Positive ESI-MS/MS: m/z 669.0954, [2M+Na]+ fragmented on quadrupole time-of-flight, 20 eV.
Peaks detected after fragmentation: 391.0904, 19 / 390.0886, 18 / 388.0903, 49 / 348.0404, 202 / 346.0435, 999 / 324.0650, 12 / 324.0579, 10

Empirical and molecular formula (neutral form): C13H13ClF3NO3.
